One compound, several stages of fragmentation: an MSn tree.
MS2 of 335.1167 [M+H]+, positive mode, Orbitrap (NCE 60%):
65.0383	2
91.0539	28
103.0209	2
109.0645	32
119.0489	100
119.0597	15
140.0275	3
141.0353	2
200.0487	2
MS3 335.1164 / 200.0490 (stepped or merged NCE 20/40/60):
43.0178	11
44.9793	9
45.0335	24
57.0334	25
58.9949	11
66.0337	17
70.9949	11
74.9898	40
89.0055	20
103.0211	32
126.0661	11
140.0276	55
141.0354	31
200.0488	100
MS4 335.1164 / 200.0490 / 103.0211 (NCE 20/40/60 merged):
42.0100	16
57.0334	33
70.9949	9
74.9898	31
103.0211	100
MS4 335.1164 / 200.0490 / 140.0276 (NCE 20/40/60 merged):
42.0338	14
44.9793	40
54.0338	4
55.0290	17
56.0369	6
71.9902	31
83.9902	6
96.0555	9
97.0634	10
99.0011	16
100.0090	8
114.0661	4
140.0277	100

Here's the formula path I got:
C15H19N4O3S+, minus C8H9NO gives C7H10N3O2S+, minus C2H4O2 gives C5H6N3S+
Molecular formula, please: C15H18N4O3S
Structure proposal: COC(=O)CSc1nnc(CNC(=O)c2cccc(C)c2)n1C
